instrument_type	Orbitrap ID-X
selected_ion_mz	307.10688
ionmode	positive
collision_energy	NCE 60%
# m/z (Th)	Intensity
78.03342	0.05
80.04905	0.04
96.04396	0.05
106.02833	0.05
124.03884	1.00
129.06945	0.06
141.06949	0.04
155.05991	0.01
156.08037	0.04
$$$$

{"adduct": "[M+H]+", "precursor_ion": "C18H15N2O3+", "fragments": "129.06945 C10H9+, 124.03884 C6H6NO2+, 106.02833 C6H4NO+, 96.04396 C5H6NO+, 78.03342 C5H4N+", "formula": "C18H14N2O3", "smiles": "O=C(COC(=O)c1cccnc1)Nc1ccc2ccccc2c1", "name": "2-(naphthalen-2-ylamino)-2-oxoethyl pyridine-3-carboxylate"}
